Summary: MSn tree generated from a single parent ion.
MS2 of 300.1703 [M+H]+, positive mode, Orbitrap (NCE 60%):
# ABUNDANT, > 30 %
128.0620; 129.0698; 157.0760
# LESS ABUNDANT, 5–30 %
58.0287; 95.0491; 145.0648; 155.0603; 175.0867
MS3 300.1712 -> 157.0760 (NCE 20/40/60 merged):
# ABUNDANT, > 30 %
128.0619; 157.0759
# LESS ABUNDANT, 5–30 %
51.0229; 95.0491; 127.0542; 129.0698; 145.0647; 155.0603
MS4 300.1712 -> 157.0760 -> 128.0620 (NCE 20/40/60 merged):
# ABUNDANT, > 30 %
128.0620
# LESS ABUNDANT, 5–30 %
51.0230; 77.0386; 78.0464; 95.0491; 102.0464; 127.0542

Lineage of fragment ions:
C17H22N3O2+ -(C7H13NO2)-> C10H9N2+ -(HN2)-> C10H8+
What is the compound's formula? C17H21N3O2
Structural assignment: CN(Cc1cc(-c2ccccc2)n[nH]1)C(=O)C1(O)CCCC1
